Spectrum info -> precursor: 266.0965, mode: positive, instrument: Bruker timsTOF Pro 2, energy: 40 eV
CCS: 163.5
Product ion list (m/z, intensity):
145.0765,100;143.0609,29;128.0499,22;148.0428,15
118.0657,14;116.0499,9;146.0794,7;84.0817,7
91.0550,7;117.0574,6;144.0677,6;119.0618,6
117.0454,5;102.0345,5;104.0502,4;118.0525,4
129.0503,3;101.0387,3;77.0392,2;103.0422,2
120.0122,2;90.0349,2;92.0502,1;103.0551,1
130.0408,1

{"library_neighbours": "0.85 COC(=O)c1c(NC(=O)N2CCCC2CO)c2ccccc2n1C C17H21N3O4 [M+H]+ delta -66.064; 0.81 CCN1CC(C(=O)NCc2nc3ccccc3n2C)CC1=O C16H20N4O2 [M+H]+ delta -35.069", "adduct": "[M+H]+", "neutral_mass": "265.0885", "candidate_formulas": "C12H12F5N (+0.9 ppm), C12H15N3O2S (+2.7 ppm), C9H19N3O2S2 (-10.0 ppm); 24 CHNOPSFCl formulas within 10 ppm", "formula": "C12H15N3O2S", "name": "4-{[2-(1,1-dioxo-1lambda6,2-thiazolidin-2-yl)ethyl]amino}benzonitrile", "smiles": "N#Cc1ccc(NCCN2CCCS2(=O)=O)cc1"}
